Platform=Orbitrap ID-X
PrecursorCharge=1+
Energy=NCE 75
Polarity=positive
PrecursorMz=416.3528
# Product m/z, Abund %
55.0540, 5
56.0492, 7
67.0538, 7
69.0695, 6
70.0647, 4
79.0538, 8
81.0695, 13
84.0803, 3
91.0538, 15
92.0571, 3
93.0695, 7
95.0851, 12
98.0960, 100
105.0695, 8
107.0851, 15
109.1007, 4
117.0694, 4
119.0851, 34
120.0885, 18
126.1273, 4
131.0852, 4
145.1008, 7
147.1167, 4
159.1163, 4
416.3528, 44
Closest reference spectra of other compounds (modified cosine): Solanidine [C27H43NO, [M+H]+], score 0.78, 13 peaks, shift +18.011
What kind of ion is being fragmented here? [M+H]+
Neutral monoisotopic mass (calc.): 415.3450
Formula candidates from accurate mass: C20H45N7S (-0.5 ppm), C27H45NO2 (+1.2 ppm), C24H46FNO3 (-1.6 ppm), C22H46ClN5 (+3.2 ppm); 5 CHNOPSFCl formulas within 5 ppm
Write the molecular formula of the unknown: C27H45NO2
Which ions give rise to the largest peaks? 119.0851 C9H11+, 107.0851 C8H11+, 98.0960 C6H12N+, 91.0538 C7H7+, 81.0695 C6H9+
Precursor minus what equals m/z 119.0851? C18H35NO2
To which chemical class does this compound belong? Steroids and steroid derivatives / Steroidal alkaloids
Annotation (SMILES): CC1CCC2C(C)C3CCC4C(CC5C4CC(O)C4CC(O)CCC45C)C3CN2C1
Proposed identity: Hupehenine
Where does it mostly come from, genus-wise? Fritillaria
